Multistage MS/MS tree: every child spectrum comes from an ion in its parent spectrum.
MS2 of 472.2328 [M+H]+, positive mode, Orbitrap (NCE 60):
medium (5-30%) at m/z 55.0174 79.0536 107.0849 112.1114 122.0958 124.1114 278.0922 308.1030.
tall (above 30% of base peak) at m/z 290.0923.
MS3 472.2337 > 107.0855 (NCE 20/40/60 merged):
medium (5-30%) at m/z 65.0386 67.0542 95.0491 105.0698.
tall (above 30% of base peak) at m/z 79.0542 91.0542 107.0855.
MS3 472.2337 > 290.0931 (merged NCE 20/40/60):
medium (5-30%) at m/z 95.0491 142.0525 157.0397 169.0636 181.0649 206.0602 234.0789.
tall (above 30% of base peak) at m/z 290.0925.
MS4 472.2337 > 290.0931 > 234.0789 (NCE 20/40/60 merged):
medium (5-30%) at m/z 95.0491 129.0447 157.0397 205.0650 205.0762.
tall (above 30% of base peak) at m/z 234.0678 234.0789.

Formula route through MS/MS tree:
C27H30N5O3+ -(C19H19N5O3)-> C8H11+
C27H30N5O3+ -(C10H18N2O)-> C17H12N3O2+ -(C2H2NO)-> C15H10N2O+
From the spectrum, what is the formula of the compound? C27H29N5O3
What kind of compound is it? Diphenylethers
Deduced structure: c1cccc(Oc2ccc(-c3nn4c(c3C(N)=O)NCCC4C3CCN(C(=O)C=C)CC3)cc2)c1
Identify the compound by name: Zanubrutinib
